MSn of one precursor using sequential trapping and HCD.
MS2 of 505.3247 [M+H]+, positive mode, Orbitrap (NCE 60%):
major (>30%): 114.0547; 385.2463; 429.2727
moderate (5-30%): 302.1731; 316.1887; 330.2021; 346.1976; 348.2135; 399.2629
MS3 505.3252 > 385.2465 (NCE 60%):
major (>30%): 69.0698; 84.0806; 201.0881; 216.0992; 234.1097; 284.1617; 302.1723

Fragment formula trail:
C24H41N8O4+ -(C5H12O3)-> C19H29N8O+
FORMULA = C24H40N8O4
CLASS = Organonitrogen compounds / Amines
SMILES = OCCN(CCO)c1nc(N2CCCCC2)c2nc(N(CCO)CCO)nc(N3CCCCC3)c2n1
NAME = dipyridamole
MAIN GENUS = Prangos
